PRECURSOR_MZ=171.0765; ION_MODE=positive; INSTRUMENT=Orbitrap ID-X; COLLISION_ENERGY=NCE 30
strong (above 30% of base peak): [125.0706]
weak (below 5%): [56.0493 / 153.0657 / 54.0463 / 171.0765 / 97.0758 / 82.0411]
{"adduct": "[M+H]+", "formula": "C7H10N2O3", "smiles": "N1(C)N=C(C)C(CC(=O)O)C1=O"}
